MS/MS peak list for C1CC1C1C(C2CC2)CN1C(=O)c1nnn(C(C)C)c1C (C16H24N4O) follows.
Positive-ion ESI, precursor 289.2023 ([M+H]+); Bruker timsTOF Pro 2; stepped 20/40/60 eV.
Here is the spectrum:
ion at 77.039, 73 [C6H5+] / ion at 79.055, 80 [C6H7+] / ion at 84.081, 144 [C5H10N+] / ion at 91.055, 34 [C7H7+] / ion at 93.070, 83 [C7H9+] / ion at 96.081, 51 [C6H10N+] / ion at 110.035, 42 [C4H4N3O+] / ion at 121.102, 32 [C9H13+] / ion at 152.083, 692 [C7H10N3O+] / ion at 169.110, 27 [C7H13N4O+] / ion at 181.110, 999 [C8H13N4O+] / ion at 289.203, 123 [C16H25N4O+].
Ion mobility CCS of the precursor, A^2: 171.7
